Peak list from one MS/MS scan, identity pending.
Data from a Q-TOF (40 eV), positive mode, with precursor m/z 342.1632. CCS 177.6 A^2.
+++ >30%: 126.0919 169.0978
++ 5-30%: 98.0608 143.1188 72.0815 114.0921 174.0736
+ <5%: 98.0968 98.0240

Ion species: [M+H]+
Candidate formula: C16H21F2N3O3
Substructures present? amide, urea, benzene ring, pyrrolidine, aryl fluoride
Q: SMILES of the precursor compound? O=C(NCCOc1ccc(F)cc1F)NCCC(=O)N1CCCC1
